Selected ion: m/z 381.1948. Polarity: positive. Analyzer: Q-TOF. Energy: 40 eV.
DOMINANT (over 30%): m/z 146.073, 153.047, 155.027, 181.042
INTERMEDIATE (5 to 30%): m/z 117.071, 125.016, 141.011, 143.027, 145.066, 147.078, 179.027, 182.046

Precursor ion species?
[M+H]+
Which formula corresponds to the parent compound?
C20H29ClN2O3
Any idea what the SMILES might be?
c1cc(Cl)cc(CNCC(=O)NC2CCCCC2)c1OCC1CCCO1
